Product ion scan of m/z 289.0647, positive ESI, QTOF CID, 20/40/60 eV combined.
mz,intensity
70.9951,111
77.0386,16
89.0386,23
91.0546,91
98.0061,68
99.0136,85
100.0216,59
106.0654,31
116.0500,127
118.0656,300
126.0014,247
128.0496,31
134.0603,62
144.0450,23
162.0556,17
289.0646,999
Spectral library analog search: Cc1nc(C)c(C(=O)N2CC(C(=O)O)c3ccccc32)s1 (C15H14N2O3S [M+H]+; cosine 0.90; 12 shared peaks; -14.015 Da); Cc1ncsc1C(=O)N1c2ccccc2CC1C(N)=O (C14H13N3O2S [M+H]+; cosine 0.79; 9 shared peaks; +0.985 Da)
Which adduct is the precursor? [M+H]+
Identify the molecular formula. C14H12N2O3S
Report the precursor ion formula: C14H13N2O3S+
Which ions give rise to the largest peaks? 126.0014 C5H4NOS+; 118.0656 C8H8N+; 116.0500 C8H6N+; 99.0136 C4H5NS+; 91.0546 C7H7+
Functional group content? carboxylic acid, amide, benzene ring, thiazole
Canonical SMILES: Cc1ncsc1C(=O)N1CC(C(=O)O)c2ccccc21
Putative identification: 1-(4-methyl-1,3-thiazole-5-carbonyl)-2,3-dihydro-1H-indole-3-carboxylic acid
